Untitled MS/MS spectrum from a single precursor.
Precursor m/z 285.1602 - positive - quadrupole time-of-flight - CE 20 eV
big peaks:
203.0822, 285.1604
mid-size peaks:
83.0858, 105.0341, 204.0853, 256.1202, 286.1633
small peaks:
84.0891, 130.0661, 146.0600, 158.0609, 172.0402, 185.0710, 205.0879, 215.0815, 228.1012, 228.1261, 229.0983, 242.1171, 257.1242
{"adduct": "[M+H]+", "formula": "C17H20N2O2", "smiles": "CC(N(C)C(=O)c1cc(-c2ccccc2)on1)C1(C)CC1"}
